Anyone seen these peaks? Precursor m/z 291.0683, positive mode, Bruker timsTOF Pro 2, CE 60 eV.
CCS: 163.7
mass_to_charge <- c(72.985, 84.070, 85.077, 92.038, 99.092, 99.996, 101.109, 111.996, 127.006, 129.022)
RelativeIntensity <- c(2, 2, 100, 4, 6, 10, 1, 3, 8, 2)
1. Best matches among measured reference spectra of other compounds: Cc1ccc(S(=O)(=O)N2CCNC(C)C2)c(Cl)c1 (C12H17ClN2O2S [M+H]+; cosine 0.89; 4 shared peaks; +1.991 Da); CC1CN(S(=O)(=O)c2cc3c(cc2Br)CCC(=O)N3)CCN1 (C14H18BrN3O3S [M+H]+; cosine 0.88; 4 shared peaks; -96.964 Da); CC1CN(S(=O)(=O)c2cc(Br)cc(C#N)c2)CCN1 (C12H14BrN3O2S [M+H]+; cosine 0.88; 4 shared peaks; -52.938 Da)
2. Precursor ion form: [M+H]+
3. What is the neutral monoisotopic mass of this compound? 290.0604
4. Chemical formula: C10H15ClN4O2S
5. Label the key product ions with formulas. 127.006 C5H4ClN2+; 99.092 C5H11N2+; 92.038 C5H4N2+; 85.077 C4H9N2+
6. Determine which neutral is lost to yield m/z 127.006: C5H12N2O2S
7. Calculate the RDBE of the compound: 5
8. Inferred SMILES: N1CCN(S(=O)(=O)c2cc(Cl)cnc2N)C(C)C1
